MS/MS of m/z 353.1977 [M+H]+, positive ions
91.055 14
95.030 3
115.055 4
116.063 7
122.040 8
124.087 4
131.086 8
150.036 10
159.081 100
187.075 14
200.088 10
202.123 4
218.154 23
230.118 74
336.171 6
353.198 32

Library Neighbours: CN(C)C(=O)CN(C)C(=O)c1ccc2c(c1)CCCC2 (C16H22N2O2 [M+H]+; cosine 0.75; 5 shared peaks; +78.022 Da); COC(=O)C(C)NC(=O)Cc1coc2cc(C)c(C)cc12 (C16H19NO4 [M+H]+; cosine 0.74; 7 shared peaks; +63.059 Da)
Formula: C20H24N4O2
Precursor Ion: C20H25N4O2+
Fragments: 230.118 C14H16NO2+; 187.075 C12H11O2+; 159.081 C11H11O+
Groups: amide, secondary amine, benzene ring, piperazine, furan, pyrazole
Smiles: Cc1ccc2c(CC(=O)N3CCNCC3c3cnn(C)c3)coc2c1C
Name: 2-(6,7-dimethyl-1-benzofuran-3-yl)-1-[2-(1-methyl-1H-pyrazol-4-yl)piperazin-1-yl]ethan-1-one
Instrument: Bruker timsTOF Pro 2
Collision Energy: stepped 20/40/60 eV
Ccs: 190.4
